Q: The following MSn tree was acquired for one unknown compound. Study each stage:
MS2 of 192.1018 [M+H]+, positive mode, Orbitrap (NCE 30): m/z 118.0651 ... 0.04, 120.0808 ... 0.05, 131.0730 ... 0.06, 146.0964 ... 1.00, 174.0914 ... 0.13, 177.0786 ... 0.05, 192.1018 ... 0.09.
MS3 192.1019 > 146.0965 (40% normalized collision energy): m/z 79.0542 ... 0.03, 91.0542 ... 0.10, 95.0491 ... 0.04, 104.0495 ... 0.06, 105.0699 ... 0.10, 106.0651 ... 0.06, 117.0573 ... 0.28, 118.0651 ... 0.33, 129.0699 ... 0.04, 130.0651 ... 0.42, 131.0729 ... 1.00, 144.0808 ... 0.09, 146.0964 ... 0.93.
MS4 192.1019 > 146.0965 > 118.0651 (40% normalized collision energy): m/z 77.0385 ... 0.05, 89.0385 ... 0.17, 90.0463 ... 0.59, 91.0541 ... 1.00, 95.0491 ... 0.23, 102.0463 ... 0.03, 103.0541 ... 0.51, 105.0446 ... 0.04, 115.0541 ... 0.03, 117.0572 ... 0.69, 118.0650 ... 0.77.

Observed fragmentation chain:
C11H14NO2+ -(CH2O2)-> C10H12N+ -(C2H4)-> C8H8N+
1. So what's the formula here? C11H13NO2
2. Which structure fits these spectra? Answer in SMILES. CN1CC(C(=O)O)Cc2ccccc21
3. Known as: 1-methyl-1,2,3,4-tetrahydroquinoline-3-carboxylic acid
